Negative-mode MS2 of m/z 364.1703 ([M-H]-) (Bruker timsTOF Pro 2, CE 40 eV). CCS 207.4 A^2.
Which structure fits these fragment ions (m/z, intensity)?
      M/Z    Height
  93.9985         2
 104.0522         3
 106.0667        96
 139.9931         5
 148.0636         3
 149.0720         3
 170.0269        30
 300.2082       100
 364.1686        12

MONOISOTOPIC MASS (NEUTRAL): 365.1773
Suggest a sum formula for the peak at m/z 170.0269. C7H8NO2S-
Lost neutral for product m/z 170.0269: C11H18N2O
Composition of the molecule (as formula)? C18H27N3O3S
rdbe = 7
List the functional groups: amide, tertiary amine, sulfonamide, benzene ring, piperidine
Record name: N-(1-cyclopentylpiperidin-4-yl)-4-(methylsulfamoyl)benzamide
Give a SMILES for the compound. CNS(=O)(=O)c1ccc(C(=O)NC2CCN(C3CCCC3)CC2)cc1
